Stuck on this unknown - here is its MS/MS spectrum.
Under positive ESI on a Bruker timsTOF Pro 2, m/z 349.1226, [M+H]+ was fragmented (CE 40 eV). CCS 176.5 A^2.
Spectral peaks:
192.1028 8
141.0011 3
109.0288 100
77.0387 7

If [M+H]+ is correct, the neutral compound is 349.1226 - 1.0073 = 348.1153 Da.
Searched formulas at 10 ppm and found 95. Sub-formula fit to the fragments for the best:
C10H20N8O2S2 +0.7 ppm, 100%
C12H15F3N6O3 -1.3 ppm, 100%
C15H14F2N6O2 +2.0 ppm, 100%
C17H20N2O4S +2.7 ppm, 100%
C13H20N2O9 -4.5 ppm, 100%
Both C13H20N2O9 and C17H20N2O4S rationalize the MS/MS pattern to the same extent, and the correct formula is C17H20N2O4S (+2.7 ppm, RDBE 9).
Product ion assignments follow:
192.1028 C11H14NO2+, loss of C6H7NO2S
141.0011 C6H5O2S+, loss of C11H16N2O2
109.0288 C6H5O2+, loss of C11H16N2O2S
77.0387 C6H5+, loss of C11H16N2O4S; phenyl
Fragmentation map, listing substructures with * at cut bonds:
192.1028 *C1CCCN(C(=O)c2occc2C)C1
141.0011 *S(=O)(=O)c1ccccc1
109.0288 *C(=O)c1occc1C
77.0387 *c1ccccc1
The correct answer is N-[1-(3-methylfuran-2-carbonyl)piperidin-3-yl]benzenesulfonamide, C17H20N2O4S, SMILES Cc1ccoc1C(=O)N1CCCC(NS(=O)(=O)c2ccccc2)C1.
